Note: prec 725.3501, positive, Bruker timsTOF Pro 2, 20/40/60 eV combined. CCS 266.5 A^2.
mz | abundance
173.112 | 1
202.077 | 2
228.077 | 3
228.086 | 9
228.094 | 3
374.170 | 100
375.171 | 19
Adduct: [2M+Na]+
Formula: C18H21N7O
Precursor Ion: C36H42N14NaO2+
Rdbe: 12
Groups: methoxy, benzene ring, imidazole, pyrimidine
Smiles: CCn1c(C(C)Nc2cc(COC)nc3ncnn23)nc2ccccc21
